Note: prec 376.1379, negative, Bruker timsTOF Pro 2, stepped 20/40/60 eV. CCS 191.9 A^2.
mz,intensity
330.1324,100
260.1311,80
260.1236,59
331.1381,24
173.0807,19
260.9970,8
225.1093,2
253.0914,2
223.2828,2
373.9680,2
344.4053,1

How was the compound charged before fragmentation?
[M+HCOO]-
Neutral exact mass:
331.1395
Formula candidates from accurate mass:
C16H20F3NO3 (+0.5 ppm), C19H22FNOS (-2.8 ppm), C10H21F3N5O2P (+3.6 ppm); 48 CHNOPSFCl formulas within 10 ppm
Determine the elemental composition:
C16H20F3NO3
What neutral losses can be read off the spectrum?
CH2O2 (formic acid from the adduct) to 330.1324
IHD?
6
Detected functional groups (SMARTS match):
amide; alcohol; benzene ring; trifluoromethyl
Output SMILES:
CCC(NC(=O)c1cccc2c1OCC2(C)C)C(O)C(F)(F)F
